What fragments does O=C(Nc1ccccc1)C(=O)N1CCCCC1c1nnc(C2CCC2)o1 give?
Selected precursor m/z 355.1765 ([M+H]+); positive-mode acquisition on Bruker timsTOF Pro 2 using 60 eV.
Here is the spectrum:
S, >30%: m/z 84.081 [C5H10N+],92.050 [C6H6N+]
M, 5-30%: m/z 77.039 [C6H5+],97.040 [C4H5N2O+],120.045 [C7H6NO+],125.072 [C6H9N2O+]
W, <5%: m/z 67.055 [C5H7+],82.029 [C4H4NO+],82.066 [C5H8N+],110.061 [C6H8NO+],123.056 [C6H7N2O+],150.102 [C8H12N3+]
